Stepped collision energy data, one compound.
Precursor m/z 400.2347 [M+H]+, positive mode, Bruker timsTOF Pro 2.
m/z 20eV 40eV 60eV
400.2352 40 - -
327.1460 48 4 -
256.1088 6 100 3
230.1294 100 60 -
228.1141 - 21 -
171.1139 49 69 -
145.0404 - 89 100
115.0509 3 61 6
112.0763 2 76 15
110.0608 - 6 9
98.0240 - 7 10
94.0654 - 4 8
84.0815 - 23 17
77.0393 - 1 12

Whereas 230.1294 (C13H16N3O+) is the most intense fragment under gentle conditions, 145.0404 (C8H5N2O+) prevails under harsh ones.
MS2 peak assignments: 327.1460 C17H19N4O3+; 256.1088 C14H14N3O2+; 230.1294 C13H16N3O+; 228.1141 C13H14N3O+; 171.1139 C8H15N2O2+; 145.0404 C8H5N2O+; 115.0509 C4H7N2O2+; 112.0763 C6H10NO+. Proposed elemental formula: C21H29N5O3. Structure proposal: CCC(C)NC(=O)CCNC(=O)N1CCC(c2nc(-c3ccccc3)no2)CC1.
